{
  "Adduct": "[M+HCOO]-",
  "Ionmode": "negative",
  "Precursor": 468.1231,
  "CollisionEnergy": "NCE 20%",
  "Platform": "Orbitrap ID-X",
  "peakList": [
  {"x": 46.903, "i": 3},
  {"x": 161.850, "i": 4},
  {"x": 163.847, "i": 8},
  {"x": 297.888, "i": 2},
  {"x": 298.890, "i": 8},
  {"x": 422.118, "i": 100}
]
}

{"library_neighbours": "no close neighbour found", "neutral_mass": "423.1253", "formula": "C22H21N3O4S", "precursor_ion": "C23H22N3O6S-", "name": "11-ethyl-N-(3-methylbenzyl)-10-oxo-10,11-dihydropyrido[3,2-b][1,4]benzoxazepine-8-sulfonamide", "smiles": "C(NS(=O)(=O)c1ccc2c(c1)C(=O)N(CC)c1ncccc1O2)c1cccc(C)c1"}
